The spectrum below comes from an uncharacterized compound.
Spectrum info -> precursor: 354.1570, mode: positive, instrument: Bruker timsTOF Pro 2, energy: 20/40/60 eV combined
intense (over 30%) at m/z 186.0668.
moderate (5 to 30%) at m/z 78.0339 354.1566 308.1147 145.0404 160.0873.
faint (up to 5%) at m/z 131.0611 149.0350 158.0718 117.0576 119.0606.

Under [M+H]+, neutral M equals 354.1570 - 1.0073 = 353.1497 Da.
Mass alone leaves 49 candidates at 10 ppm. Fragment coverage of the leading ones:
C15H20FN5O4 -0.6 ppm, 100%
C16H24N3O4P -2.0 ppm, 100%
C18H19N5O3 +2.6 ppm, 100%
C13H20ClN9O +5.1 ppm, 100%
C12H20N9O2P +5.6 ppm, 100%
Parsimony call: C18H19N5O3 (+2.6 ppm, RDBE 12) beats C15H20FN5O4, which covers the fragments equally but needs more heteroatom kinds.
Product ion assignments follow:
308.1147 C16H14N5O2+, loss of ethanol (C2H6O)
186.0668 C10H8N3O+, loss of C8H12N2O2
160.0873 C9H10N3+, loss of C9H10N2O3
149.0350 C7H5N2O2+, loss of C11H15N3O
78.0339 C5H4N+, loss of C13H16N4O3
Fragments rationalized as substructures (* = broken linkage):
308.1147 *C(=O)c1cc(NC(=O)c2cnn(-c3ccccn3)c2C)cn1C
186.0668 *C(=O)c1cnn(-c2ccccn2)c1C
160.0873 *c1cnn(-c2ccccn2)c1C
149.0350 *C(=O)Nc1cc(C(*)=O)n(C)c1
Annotation: CCOC(=O)c1cc(NC(=O)c2cnn(-c3ccccn3)c2C)cn1C, C18H19N5O3
